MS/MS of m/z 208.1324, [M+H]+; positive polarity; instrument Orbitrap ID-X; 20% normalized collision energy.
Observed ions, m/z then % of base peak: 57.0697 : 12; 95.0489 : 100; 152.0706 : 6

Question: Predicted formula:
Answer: C12H17NO2
Question: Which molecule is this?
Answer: Fenobucarb
Question: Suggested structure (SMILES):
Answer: CCC(C)c1ccccc1OC(=O)NC
